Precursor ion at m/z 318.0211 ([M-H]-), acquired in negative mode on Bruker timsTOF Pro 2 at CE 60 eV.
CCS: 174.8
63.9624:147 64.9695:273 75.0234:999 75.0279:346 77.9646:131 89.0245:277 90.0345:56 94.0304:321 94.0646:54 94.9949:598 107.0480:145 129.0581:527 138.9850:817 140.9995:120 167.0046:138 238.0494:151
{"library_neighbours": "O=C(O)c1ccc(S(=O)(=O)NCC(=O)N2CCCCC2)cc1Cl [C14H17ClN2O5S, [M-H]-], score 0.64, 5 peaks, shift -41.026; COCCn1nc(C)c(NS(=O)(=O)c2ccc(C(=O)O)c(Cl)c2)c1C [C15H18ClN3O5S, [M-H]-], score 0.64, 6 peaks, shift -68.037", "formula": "C12H14ClNO5S", "rdbe": "6", "smiles": "CC1(CNS(=O)(=O)c2ccc(C(=O)O)c(Cl)c2)COC1", "name": "2-chloro-4-{[(3-methyloxetan-3-yl)methyl]sulfamoyl}benzoic acid"}
